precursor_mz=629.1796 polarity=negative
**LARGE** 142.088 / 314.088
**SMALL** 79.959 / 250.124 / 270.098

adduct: [2M-H]-
formula: C14H18FNO4S
fragments: 142.088 C7H12NO2-
groups: carboxylic acid; sulfonamide; benzene ring; piperidine; aryl fluoride
smiles: O=C(O)CC1CCCN(S(=O)(=O)Cc2ccc(F)cc2)C1
name: 2-[(3R)-1-[(4-fluorophenyl)methanesulfonyl]piperidin-3-yl]acetic acid
instrument: Bruker timsTOF Pro 2
collision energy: stepped 20/40/60 eV
ccs: 235.6
